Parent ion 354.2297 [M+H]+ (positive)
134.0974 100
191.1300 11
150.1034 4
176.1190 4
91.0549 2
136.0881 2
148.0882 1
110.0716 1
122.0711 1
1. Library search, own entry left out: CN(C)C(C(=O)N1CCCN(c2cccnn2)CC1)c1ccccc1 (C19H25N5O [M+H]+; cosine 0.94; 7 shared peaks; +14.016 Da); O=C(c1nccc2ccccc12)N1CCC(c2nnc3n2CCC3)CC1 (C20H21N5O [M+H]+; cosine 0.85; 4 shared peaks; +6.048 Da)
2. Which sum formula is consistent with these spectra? C20H27N5O
3. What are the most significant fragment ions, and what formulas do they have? 191.1300 C10H15N4+, 176.1190 C10H14N3+, 150.1034 C8H12N3+, 134.0974 C9H12N+
4. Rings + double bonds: 10
5. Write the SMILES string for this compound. Cc1ccc(N2CCCN(C(=O)C(c3ccccc3)N(C)C)CC2)nn1
6. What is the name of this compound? 2-(dimethylamino)-1-[4-(6-methylpyridazin-3-yl)-1,4-diazepan-1-yl]-2-phenylethan-1-one
7. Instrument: Bruker timsTOF Pro 2
8. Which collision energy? 40 eV
9. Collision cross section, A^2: 178.2
